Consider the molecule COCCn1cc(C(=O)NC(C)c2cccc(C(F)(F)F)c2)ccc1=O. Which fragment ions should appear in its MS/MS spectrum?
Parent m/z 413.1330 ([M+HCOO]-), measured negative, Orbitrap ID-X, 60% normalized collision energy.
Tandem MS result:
masses: [41.9981,44.9977,92.0500,93.0341,94.0293,120.0449,138.0555,145.0264,199.0242,214.0483]
heights: [0.12,0.45,0.41,0.06,0.98,0.84,0.08,1.00,0.18,0.06]
